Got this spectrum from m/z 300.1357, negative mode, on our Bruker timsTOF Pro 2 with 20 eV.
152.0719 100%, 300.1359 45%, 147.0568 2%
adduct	[M-H]-
neutral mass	301.1426
formula	C16H19N3O3
fragments	152.0719 C8H10NO2-
groups	amide, imide, pyridine
smiles	O=C(CCN1C(=O)C2CCCCC2C1=O)Nc1ccncc1
